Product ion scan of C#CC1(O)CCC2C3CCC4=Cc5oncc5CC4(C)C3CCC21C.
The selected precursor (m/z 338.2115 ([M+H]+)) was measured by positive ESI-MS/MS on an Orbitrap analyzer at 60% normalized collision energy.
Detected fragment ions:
[91.054] 100
[105.069] 55
[120.080] 54
[93.069] 47
[79.054] 43
[148.075] 40
[121.064] 36
[119.085] 32
[129.069] 30
[95.049] 30
[117.069] 28
[131.085] 28
[70.065] 28
[128.062] 25
[115.054] 23
[143.085] 22
